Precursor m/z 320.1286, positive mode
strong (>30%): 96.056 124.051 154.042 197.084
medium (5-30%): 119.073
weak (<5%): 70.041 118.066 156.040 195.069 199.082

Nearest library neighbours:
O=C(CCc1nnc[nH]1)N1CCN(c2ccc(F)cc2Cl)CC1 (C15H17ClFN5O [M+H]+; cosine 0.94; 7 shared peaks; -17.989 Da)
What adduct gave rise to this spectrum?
[M+H]+
What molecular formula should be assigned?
C15H18ClN5O
Q: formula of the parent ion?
C15H19ClN5O+
Major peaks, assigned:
197.084 C10H14ClN2+; 195.069 C10H12ClN2+; 154.042 C8H9ClN+; 124.051 C5H6N3O+; 119.073 C8H9N+; 118.066 C8H8N+; 96.056 C4H6N3+
In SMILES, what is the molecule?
O=C(CCc1nnc[nH]1)N1CCN(c2ccccc2Cl)CC1
Instrument:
Bruker timsTOF Pro 2
Energy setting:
40 eV
